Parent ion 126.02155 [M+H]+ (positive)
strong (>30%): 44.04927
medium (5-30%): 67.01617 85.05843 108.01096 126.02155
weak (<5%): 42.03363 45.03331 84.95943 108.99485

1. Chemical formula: C2H7NO3S
2. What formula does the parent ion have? C2H8NO3S+
3. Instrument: Orbitrap ID-X
4. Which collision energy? NCE 30
